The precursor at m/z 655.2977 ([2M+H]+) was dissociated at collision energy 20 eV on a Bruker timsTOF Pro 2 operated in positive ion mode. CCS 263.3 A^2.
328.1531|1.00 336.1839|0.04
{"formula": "C15H17N7O2"}
